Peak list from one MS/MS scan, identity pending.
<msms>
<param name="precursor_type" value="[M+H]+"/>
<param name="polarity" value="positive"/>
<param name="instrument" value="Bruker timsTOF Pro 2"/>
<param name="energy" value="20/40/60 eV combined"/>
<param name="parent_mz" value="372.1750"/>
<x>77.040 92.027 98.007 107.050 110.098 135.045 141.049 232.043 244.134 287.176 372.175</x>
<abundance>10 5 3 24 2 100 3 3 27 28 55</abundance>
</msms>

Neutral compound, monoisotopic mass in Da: 371.1667
Product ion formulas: 287.176 C17H23N2O2+, 244.134 C15H18NO2+, 135.045 C8H7O2+, 107.050 C7H7O+, 77.040 C6H5+
Characteristic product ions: 135.045 = methylenedioxybenzyl or methoxybenzoyl; 77.040 = phenyl
Which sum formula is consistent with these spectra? C20H25N3O2S
How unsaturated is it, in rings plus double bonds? 10
Substructures: amide, methoxy, tertiary amine, benzene ring, piperidine, thiazole
Molecule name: 6-(3-methoxybenzoyl)-N-methyl-N-[(1,3-thiazol-2-yl)methyl]-6-azaspiro[2.5]octan-1-amine
Resolved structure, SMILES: COc1cccc(C(=O)N2CCC3(CC2)CC3N(C)Cc2nccs2)c1
